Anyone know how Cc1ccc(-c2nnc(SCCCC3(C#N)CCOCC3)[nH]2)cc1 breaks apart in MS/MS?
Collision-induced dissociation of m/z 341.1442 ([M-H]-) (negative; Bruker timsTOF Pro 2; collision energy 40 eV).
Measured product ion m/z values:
over 30%	190.044
5 to 30%	158.072; 161.030; 189.036
up to 5%	116.050
